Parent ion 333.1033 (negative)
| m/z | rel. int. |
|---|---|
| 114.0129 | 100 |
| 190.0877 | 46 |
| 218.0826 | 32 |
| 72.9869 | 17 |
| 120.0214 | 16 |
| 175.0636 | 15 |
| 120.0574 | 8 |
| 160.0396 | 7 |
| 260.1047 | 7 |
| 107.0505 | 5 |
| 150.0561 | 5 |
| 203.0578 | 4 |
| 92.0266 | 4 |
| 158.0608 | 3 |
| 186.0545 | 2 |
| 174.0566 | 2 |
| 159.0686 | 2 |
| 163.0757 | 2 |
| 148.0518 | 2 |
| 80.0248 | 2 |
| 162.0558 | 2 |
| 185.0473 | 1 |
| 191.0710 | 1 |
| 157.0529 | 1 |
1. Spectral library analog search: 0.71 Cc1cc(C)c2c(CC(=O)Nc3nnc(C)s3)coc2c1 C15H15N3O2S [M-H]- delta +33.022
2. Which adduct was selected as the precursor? [M-H]-
3. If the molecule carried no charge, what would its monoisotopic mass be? 334.1100
4. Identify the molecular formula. C15H18N4O3S
5. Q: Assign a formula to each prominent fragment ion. 218.0826 C12H12NO3-, 190.0877 C11H12NO2-, 114.0129 C3H4N3S-
6. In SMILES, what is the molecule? O=C(NCCCC(=O)Nc1nnc(C)s1)c1ccc(OC)cc1
7. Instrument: Bruker timsTOF Pro 2
8. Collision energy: 40 eV
9. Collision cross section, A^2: 178.0
